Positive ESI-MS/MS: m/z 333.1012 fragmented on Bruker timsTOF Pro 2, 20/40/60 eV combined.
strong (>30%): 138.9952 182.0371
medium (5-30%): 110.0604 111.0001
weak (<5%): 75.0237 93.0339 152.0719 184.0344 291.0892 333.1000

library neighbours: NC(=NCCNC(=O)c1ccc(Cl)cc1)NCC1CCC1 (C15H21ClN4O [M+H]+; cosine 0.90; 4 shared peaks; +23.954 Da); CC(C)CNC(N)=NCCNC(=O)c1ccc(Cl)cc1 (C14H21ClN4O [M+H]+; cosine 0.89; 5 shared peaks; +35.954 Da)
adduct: [M+H]+
candidate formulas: C17H17ClN2O3 (+3.5 ppm), C9H22Cl2N6OS (-4.1 ppm), C15H13FN4O4 (+5.5 ppm); 79 CHNOPSFCl formulas within 10 ppm
formula: C17H17ClN2O3
precursor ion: C17H18ClN2O3+
smiles: CC(=O)Nc1cccc(OCCNC(=O)c2cccc(Cl)c2)c1
